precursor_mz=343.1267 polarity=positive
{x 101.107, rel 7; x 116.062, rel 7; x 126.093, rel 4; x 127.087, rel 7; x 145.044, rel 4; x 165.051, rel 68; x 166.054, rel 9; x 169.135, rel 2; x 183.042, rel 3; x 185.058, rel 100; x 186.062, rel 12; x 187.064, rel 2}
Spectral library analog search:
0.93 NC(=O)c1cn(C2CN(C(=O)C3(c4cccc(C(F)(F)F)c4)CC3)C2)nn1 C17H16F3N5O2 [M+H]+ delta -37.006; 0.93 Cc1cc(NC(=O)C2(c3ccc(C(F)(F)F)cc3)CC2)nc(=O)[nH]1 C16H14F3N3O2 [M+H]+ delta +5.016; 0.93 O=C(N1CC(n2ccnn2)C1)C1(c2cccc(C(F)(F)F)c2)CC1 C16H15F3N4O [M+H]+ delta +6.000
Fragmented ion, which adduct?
[M+H]+
Which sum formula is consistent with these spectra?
C16H17F3N2O3
What's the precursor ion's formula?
C16H18F3N2O3+
Which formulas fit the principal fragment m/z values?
185.058 C10H8F3+, 165.051 C10H7F2+, 127.087 C6H11N2O+, 126.093 C7H12NO+, 116.062 C9H8+
Index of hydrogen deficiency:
8
Functional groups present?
amide; benzene ring; morpholine; trifluoromethyl
Structure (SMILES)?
NC(=O)C1CN(C(=O)C2(c3cccc(C(F)(F)F)c3)CC2)CCO1
Identify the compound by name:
4-{1-[3-(trifluoromethyl)phenyl]cyclopropanecarbonyl}morpholine-2-carboxamide
MS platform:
Bruker timsTOF Pro 2
Which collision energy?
40 eV
Collision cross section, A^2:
170.8
